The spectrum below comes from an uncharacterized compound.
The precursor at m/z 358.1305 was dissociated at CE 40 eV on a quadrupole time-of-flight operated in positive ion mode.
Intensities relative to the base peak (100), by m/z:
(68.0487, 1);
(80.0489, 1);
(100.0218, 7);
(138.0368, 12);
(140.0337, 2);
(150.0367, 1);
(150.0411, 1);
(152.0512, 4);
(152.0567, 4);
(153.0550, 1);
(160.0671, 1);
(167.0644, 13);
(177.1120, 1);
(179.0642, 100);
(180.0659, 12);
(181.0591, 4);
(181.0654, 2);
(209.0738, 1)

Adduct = [M+Na]+
Neutral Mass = 335.1416
Formula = C15H21N5O2S
Groups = amide; tertiary amine; pyrrolidine; thiazole
Smiles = C1N(Cc2noc(CC)n2)CCC1(NC(C)=O)c1nc(C)cs1
